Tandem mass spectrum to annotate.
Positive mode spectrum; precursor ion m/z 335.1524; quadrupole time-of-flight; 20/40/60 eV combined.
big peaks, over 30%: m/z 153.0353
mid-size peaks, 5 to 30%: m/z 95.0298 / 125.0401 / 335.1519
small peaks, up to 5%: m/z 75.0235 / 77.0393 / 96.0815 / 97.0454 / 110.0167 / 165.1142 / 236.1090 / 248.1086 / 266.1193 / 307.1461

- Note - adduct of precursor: [M+H]+
- Monoisotopic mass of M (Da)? 334.1441
- Precursor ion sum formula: C16H20FN4O3+
- Give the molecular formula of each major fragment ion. 153.0353 C8H6FO2+, 125.0401 C7H6FO+, 95.0298 C6H4F+
- m/z 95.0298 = C6H4F+
- Precursor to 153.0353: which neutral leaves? C8H14N4O
- So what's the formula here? C16H19FN4O3
- Index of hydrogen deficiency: 9
- List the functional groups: amide; alcohol; methoxy; benzene ring; piperidine; aryl fluoride
- Structural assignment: COc1ccc(C(=O)N2CCCC(O)(Cn3ccnn3)C2)cc1F
